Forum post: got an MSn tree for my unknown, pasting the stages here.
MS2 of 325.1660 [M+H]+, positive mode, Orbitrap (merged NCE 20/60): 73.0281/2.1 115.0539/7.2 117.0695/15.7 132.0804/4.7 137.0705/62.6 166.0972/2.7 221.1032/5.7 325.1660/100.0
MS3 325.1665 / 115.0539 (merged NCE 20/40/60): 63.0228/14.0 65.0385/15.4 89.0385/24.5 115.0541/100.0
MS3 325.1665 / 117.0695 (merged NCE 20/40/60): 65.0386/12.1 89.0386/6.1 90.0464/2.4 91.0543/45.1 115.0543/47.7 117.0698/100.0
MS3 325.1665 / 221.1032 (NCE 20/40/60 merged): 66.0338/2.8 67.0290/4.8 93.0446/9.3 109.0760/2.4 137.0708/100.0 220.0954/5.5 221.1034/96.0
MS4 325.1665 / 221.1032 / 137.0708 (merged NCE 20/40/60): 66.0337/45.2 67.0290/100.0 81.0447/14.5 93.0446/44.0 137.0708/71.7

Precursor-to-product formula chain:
C18H21N4O2+, minus C9H14N4O2 gives C9H7+
C18H21N4O2+, minus C9H12N4O2 gives C9H9+
C18H21N4O2+, minus C8H8 gives C10H13N4O2+
FORMULA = C18H20N4O2
SMILES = O=C(c1cc(N2CCOCC2)ncn1)N1CCc2ccccc2C1
